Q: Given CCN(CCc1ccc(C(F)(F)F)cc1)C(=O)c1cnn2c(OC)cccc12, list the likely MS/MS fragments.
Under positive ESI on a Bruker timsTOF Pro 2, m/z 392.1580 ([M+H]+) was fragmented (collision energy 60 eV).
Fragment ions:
77.040 7
90.035 11
92.051 9
104.038 11
104.050 7
105.046 13
115.030 17
117.046 16
119.061 27
120.045 6
122.061 9
132.033 39
133.045 100
147.056 37
149.072 7
153.052 47
160.028 88
173.058 11
175.051 81
177.066 3
